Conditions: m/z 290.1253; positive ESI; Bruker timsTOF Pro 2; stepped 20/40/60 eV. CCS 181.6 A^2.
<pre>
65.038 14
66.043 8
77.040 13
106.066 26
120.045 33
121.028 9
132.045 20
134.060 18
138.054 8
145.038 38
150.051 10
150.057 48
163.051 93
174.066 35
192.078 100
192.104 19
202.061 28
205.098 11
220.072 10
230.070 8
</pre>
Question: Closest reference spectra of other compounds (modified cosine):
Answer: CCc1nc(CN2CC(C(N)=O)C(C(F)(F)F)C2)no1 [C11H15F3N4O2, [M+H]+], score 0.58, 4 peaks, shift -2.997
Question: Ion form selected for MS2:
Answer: [M+H]+
Question: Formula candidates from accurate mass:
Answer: C13H15N5O3 (+1.8 ppm), C13H15F4N3 (-7.6 ppm), C9H21ClFN3O4 (-8.4 ppm), C7H20ClN5O5 (+9.4 ppm); 26 CHNOPSFCl formulas within 10 ppm
Question: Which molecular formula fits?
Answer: C13H15N5O3
Question: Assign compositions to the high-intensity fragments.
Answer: 192.104 C11H14NO2+; 150.057 C8H8NO2+; 132.045 C8H6NO+; 120.045 C7H6NO+; 106.066 C7H8N+
Question: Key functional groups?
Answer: ester, amide, benzene ring
Question: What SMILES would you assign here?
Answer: CCCOC(=O)c1ccc(NC(=O)Cn2cnnn2)cc1
